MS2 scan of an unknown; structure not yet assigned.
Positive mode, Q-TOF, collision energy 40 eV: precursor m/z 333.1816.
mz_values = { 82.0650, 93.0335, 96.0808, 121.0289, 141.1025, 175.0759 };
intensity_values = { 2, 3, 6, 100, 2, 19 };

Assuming [M+H]+, what neutral mass results? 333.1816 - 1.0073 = 332.1743 Da.
Formula: C18H24N2O4, +2.2 ppm, RDBE 8 (one of 35 candidates at 10 ppm).
Product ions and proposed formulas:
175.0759 C11H11O2+, loss of C7H14N2O2
121.0289 C7H5O2+, loss of C11H20N2O2
96.0808 C6H10N+, loss of C12H15NO4
93.0335 C6H5O+, loss of C12H20N2O3
Annotation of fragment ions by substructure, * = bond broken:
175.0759 *C(=O)c1ccc(OC2CCC2)cc1
121.0289 *Oc1ccc(C(*)=O)cc1
93.0335 *Oc1ccc(*)cc1
Assigned: 2-[1-(4-cyclobutoxybenzoyl)-3-hydroxypiperidin-3-yl]acetamide / C18H24N2O4 / NC(=O)CC1(O)CCCN(C(=O)c2ccc(OC3CCC3)cc2)C1
